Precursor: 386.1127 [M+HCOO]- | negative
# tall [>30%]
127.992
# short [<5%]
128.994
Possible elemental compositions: C10H17F2N5O6 (-0.6 ppm), C15H20ClN3O4 (+0.8 ppm), C19H14F3N3 (+1.5 ppm), C15H23Cl2F2NO (+5.9 ppm), C16H18F3N3S (-8.4 ppm); 61 CHNOPSFCl formulas within 10 ppm
Write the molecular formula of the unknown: C15H20ClN3O4
Which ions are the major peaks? 127.992 C5H3ClNO-
Structural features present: amide; lactam; alcohol; pyridine; aryl chloride
Structure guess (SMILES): O=C(CN1CCCCC(O)C1=O)NCCOc1ccc(Cl)cn1
Which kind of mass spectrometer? Bruker timsTOF Pro 2
CE: 40 eV
CCS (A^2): 189.4
